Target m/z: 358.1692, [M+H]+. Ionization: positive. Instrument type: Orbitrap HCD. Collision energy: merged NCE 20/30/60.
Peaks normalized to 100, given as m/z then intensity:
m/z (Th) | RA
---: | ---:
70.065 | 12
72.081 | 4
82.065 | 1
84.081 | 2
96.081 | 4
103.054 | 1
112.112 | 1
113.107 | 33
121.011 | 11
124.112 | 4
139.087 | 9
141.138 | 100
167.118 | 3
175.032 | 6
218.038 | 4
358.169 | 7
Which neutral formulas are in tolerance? C14H28FNO6S (-0.6 ppm), C18H23N5OS (-1.1 ppm), C15H21F2N5O3 (+1.9 ppm), C13H23F4N5S (+2.5 ppm), C15H24FN5O2S (-4.3 ppm); 24 CHNOPSFCl formulas within 5 ppm
Anyone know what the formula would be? C18H23N5OS
Unsaturation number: 10
Output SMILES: O=C(NCc1nnc(-c2ccccc2)s1)N1CCC(N2CCCC2)C1
